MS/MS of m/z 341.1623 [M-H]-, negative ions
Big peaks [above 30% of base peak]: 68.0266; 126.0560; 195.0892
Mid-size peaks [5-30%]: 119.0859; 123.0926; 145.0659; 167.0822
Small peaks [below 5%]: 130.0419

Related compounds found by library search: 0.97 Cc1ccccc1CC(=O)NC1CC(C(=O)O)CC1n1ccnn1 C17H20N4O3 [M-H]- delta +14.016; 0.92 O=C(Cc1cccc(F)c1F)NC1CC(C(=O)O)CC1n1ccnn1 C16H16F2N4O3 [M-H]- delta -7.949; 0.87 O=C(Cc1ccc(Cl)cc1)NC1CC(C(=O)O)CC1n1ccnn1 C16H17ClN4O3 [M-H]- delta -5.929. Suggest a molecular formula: C18H22N4O3. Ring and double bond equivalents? 10. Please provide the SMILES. N(C(=O)Cc1cccc(CC)c1)C1CC(C(=O)O)CC1n1ccnn1. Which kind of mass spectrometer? Bruker timsTOF Pro 2. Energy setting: 40 eV. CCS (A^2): 179.5.
